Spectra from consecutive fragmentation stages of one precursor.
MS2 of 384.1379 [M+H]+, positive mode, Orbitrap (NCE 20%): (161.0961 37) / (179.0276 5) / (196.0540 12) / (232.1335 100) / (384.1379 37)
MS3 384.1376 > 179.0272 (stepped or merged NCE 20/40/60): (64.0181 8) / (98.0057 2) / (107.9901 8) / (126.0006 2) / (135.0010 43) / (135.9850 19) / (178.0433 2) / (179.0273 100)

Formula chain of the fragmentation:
C20H22N3O3S+ -(C12H15NO2)-> C8H7N2OS+
formula: C20H21N3O3S
smiles: O=C(NCCn1cnc2ccsc2c1=O)C1(c2ccccc2)CCOCC1
